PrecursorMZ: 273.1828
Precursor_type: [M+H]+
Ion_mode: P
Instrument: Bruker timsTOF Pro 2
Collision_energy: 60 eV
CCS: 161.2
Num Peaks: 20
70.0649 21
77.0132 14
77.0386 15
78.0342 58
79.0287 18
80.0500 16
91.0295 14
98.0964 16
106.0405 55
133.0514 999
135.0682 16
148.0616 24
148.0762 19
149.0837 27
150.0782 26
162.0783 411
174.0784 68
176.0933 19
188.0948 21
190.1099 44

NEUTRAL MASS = 272.1749
FORMULA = C14H20N6
SMILES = Cn1ncc2c(N3CCCN(C4CC4)CC3)ncnc21
